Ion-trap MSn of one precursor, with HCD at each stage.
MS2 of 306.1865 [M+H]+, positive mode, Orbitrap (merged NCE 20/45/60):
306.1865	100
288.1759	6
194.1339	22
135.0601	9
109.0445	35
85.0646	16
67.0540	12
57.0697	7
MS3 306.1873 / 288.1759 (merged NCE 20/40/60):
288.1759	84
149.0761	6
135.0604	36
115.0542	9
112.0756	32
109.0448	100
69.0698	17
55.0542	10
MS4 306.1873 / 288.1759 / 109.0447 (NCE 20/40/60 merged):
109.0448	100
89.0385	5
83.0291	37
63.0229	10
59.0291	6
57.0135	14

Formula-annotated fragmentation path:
C18H25FNO2+, minus H2O gives C18H23FNO+, minus C11H17NO gives C7H6F+
FORMULA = C18H24FNO2
SMILES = O=C(C1CCOCC1)N1CCCCC(c2ccc(F)cc2)C1
